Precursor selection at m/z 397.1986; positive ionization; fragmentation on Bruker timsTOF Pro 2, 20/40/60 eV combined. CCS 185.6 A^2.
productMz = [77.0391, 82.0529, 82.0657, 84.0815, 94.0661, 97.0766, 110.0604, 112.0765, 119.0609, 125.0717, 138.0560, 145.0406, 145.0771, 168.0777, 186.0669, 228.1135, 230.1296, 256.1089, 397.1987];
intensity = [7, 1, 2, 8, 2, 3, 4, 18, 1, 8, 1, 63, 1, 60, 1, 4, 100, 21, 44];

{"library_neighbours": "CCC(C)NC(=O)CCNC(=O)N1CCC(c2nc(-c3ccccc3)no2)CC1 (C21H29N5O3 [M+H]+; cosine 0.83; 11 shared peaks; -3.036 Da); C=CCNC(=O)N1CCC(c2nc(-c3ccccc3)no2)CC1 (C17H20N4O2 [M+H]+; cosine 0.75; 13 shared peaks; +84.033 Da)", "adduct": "[M+H]+", "formula": "C20H24N6O3", "smiles": "o1nc(-c2ccccc2)nc1C1CCN(C(=O)NCCCc2nc(C)no2)CC1"}
